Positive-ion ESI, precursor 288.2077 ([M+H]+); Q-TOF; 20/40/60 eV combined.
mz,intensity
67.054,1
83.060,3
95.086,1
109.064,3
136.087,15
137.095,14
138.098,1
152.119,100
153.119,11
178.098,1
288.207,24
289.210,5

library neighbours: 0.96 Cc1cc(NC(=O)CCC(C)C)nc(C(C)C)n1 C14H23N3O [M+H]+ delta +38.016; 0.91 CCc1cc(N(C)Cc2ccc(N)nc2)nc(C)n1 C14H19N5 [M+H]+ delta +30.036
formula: C17H25N3O
precursor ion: C17H26N3O+
fragments: 152.119 C8H14N3+, 137.095 C9H13O+, 136.087 C7H10N3+
rdbe: 7
smiles: Cc1cc(NC(=O)CC(C2CC2)C2CC2)nc(C(C)C)n1
